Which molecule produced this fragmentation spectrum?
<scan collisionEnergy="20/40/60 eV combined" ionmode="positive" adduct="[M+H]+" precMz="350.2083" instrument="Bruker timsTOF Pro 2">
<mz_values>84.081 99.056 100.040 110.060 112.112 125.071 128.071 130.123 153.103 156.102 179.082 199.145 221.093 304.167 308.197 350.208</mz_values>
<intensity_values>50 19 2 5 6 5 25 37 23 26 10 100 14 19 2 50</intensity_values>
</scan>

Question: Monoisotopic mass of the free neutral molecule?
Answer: 349.2002
Question: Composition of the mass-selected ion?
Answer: C18H28N3O4+
Question: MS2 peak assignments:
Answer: 199.145 C10H19N2O2+, 130.123 C7H16NO+, 84.081 C5H10N+
Question: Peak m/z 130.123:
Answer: C7H16NO+
Question: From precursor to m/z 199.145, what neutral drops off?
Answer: C8H9NO2
Question: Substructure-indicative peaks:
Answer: 84.081 = tetrahydropyridinium (piperidine type)
Question: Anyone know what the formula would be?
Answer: C18H27N3O4
Question: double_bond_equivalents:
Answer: 7
Question: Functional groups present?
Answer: amide; urea; benzene ring; piperidine
Question: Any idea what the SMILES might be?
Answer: CCOC1CCN(C(=O)NCCOc2cccc(NC(C)=O)c2)CC1
